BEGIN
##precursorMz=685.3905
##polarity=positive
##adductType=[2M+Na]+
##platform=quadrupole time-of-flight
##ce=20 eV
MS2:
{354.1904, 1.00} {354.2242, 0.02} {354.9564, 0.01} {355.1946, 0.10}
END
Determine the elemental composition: C17H25N5O2
